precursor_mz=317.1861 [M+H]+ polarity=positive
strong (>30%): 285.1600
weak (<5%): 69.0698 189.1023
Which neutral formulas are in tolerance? C9H26FN6O3P (+0.1 ppm), C18H24N2O3 (+0.4 ppm), C15H25FN2O4 (-3.2 ppm), C13H24F4N2O2 (+4.5 ppm); 14 CHNOPSFCl formulas within 5 ppm. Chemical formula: C18H24N2O3. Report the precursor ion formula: C18H25N2O3+. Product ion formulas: 285.1600 C17H21N2O2+; 189.1023 C11H13N2O+. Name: N-[1-(2-METHOXYETHYL)-2-OXO-1,2,3,4-TETRAHYDROQUINOLIN-6-YL]CYCLOPENTANECARBOXAMIDE. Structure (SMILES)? COCCN1C(=O)CCc2cc(NC(=O)C3CCCC3)ccc21. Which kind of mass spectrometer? Orbitrap ID-X. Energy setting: NCE 30.
